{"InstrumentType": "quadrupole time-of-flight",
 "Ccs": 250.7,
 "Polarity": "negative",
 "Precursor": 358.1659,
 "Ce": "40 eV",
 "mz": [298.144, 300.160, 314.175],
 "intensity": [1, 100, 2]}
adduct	[M-H]-
formula	C20H25NO5
smiles	O=C(O)COc1cccc(C(=O)N2CC3(CCOCC3)C3CCCC32)c1
